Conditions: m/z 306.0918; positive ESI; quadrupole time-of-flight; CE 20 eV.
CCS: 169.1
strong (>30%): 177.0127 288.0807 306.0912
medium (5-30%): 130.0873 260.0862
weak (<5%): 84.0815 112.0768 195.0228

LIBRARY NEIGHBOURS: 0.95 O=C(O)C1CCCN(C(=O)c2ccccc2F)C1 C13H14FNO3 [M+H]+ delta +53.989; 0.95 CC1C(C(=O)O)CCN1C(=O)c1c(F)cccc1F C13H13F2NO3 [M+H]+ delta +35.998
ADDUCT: [M+H]+
CANDIDATE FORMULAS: C14H13ClFN5 (+0.6 ppm), C9H18F3N3OS2 (+0.6 ppm), C14H15N3O3S (+3.6 ppm); 56 CHNOPSFCl formulas within 10 ppm
FORMULA: C14H15N3O3S
NEUTRAL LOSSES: H2O (water) to 288.0807, CH2O2 (formic acid (or H2O + CO)) to 260.0862
GROUPS: carboxylic acid, amide, piperidine, thiophene, pyrazole
SMILES: O=C(O)C1CCCN(C(=O)c2cc(-c3cccs3)[nH]n2)C1
NAME: 1-[5-(thiophen-2-yl)-1H-pyrazole-3-carbonyl]piperidine-3-carboxylic acid
